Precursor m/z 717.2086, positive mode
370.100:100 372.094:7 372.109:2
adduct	[2M+Na]+
formula	C17H18FN3O2S
instrument	Bruker timsTOF Pro 2
collision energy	stepped 20/40/60 eV
ccs	262.0
